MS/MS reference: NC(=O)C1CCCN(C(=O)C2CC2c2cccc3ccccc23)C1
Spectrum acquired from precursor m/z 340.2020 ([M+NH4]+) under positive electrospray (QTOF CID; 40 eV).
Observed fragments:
mass/charge	relative abundance
78.0338	46
84.0807	42
94.0289	23
94.0651	52
104.0497	54
112.1123	30
122.0239	35
122.0606	1000
132.0450	55
150.0557	909
179.0820	22
205.0976	58
233.1291	77
CCS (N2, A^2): 178.6
